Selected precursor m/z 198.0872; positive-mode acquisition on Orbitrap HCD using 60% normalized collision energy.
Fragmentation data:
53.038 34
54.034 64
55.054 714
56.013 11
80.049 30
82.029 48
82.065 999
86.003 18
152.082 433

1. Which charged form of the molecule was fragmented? [M+H]+
2. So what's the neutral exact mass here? 197.0800
3. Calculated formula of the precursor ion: C8H12N3O3+
4. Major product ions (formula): 152.082 C7H10N3O+, 55.054 C4H7+, 53.038 C4H5+
5. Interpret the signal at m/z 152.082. C7H10N3O+
6. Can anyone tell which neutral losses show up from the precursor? CH2O2 (formic acid (or H2O + CO)) to 152.082
7. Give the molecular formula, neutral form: C8H11N3O3
8. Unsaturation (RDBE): 5
9. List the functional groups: carboxylic acid
10. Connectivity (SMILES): O=C(O)Cn1nc2n(c1=O)CCCC2
